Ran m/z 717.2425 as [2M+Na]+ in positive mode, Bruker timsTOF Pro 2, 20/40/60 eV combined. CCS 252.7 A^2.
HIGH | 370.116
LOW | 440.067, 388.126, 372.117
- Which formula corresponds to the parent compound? C20H17N3O3
- Can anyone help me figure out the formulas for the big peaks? 370.116 C20H17N3NaO3+
